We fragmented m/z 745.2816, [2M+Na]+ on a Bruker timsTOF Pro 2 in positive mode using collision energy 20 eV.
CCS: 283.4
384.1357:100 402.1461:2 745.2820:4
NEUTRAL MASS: 361.1460
FORMULA: C18H23N3O3S
